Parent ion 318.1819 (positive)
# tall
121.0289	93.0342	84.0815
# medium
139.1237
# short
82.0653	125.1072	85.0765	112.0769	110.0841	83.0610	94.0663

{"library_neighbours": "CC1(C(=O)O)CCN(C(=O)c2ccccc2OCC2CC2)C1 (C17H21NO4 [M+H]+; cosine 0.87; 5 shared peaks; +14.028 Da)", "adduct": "[M+H]+", "candidate_formulas": "C17H23N3O3 (+2.2 ppm), C14H27ClF3NO (+4.1 ppm), C13H27F3NO2P (+4.6 ppm), C12H24ClN7O (+4.8 ppm), C11H25F2N3O5 (-5.1 ppm); 22 CHNOPSFCl formulas within 10 ppm", "formula": "C17H23N3O3", "smiles": "CN1CCCC(N2CCN(C(=O)c3ccc(O)cc3)CC2)C1=O", "instrument": "Bruker timsTOF Pro 2", "collision_energy": "60 eV", "ccs": "180.1"}
